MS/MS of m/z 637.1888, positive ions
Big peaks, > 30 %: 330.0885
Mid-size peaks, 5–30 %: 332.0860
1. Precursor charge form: [2M+Na]+
2. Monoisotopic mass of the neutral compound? 307.0991
3. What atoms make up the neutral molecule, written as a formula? C14H17N3O3S
4. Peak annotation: 330.0885 C14H17N3NaO3S+
5. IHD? 8
6. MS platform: Bruker timsTOF Pro 2
7. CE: 20 eV
8. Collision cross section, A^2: 229.5
